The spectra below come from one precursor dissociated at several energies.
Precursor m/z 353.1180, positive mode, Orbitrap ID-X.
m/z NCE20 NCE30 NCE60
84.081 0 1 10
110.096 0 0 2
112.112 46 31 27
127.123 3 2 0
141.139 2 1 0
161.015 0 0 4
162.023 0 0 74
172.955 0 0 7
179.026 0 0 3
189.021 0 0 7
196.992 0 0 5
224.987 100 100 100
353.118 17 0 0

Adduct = [M+H]+
Formula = C18H22Cl2N2O
Smiles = CCN1CCCC1CNCc1ccc(-c2cc(Cl)ccc2Cl)o1
